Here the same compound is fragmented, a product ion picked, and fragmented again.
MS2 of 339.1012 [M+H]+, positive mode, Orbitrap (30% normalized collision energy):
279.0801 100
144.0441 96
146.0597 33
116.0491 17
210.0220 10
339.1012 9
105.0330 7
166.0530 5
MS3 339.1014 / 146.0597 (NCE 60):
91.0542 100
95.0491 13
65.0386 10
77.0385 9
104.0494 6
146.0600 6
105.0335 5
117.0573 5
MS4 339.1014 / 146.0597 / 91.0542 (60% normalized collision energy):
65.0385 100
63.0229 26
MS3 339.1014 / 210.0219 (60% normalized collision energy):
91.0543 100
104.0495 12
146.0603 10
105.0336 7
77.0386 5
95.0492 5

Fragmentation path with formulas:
C15H19N2O5S+, minus C6H11NO4S gives C9H8NO+, minus C2HNO gives C7H7+
C15H19N2O5S+, minus C6H11NO2 gives C9H8NO3S+
{"formula": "C15H18N2O5S", "smiles": "COC(=O)C(NS(=O)(=O)c1cnc(-c2ccccc2)o1)C(C)C", "name": "methyl (2S)-3-methyl-2-(2-phenyl-1,3-oxazole-5-sulfonamido)butanoate"}
